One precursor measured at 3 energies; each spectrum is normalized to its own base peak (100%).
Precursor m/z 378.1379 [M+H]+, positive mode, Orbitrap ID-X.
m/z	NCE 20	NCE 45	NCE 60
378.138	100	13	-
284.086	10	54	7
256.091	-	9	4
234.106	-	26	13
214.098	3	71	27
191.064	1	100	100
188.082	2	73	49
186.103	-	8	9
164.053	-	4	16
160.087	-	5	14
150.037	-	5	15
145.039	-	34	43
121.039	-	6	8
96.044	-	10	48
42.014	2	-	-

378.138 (C20H20N5OS+) dominates at low energy and 191.064 (C10H11N2S+) at high energy.
Formula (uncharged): C20H19N5OS
Structure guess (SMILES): Cc1cccc2sc(N3CCN(c4cc(=O)n5ccccc5n4)CC3)nc12
